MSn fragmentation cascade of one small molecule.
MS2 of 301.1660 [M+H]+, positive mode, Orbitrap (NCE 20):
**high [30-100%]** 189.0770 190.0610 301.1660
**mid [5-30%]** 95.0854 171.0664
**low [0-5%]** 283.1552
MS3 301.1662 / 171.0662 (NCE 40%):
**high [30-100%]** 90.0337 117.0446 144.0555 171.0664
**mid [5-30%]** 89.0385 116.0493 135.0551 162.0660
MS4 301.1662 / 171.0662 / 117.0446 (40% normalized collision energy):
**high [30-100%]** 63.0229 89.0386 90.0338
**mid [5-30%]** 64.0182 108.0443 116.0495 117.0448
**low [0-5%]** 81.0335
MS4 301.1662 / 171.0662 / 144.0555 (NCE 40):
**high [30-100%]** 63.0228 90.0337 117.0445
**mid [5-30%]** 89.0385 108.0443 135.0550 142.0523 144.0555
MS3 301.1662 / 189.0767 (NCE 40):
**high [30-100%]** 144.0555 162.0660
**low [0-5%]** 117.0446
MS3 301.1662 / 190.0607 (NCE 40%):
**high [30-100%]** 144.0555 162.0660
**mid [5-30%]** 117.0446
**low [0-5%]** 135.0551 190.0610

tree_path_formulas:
C16H21N4O2+, minus C7H14O2 gives C9H7N4+, minus C2H2N2 gives C7H5N2+
C16H21N4O2+, minus C7H14O2 gives C9H7N4+, minus CHN gives C8H6N3+
C16H21N4O2+, minus C7H12O gives C9H9N4O+
{"formula": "C16H20N4O2", "smiles": "O=C(NC1CCC(CO)CC1)c1ccc(-c2cn[nH]c2)cn1"}
